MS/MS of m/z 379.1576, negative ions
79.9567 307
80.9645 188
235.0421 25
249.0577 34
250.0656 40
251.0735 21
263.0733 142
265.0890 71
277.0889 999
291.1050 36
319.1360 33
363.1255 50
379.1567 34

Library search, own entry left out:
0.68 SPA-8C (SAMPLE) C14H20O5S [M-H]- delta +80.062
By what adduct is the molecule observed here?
[M-H]-
Which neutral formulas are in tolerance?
C14H29N4O4PS (+0.4 ppm), C13H22F6N4O2 (+0.5 ppm), C17H26F2O7 (+0.6 ppm), C20H28O5S (-2.3 ppm), C14H18F2N10O (+4.1 ppm); 47 CHNOPSFCl formulas within 5 ppm
Molecular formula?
C20H28O5S
Looking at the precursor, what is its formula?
C20H27O5S-
Exam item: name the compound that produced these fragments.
Ecabet
2D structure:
CC(C)c1cc2c(cc1S(=O)(=O)O)C1(C)CCCC(C)(C(=O)O)C1CC2
Instrument:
Orbitrap ID-X
Collision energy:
75% (normalized)
